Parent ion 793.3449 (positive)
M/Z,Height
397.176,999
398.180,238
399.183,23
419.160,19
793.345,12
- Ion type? [2M+H]+
- Determine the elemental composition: C22H24N2O5
- Can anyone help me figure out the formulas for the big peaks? 397.176 C22H25N2O5+
- Instrument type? Bruker timsTOF Pro 2
- CE: 20 eV
- Collision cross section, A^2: 269.5
